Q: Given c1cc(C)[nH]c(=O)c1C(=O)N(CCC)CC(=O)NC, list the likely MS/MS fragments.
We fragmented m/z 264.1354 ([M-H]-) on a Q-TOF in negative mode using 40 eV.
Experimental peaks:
- major (> 30 %): 108.045, 116.072, 165.067
- moderate (5–30 %): 107.038, 129.103, 135.033, 164.058, 207.115
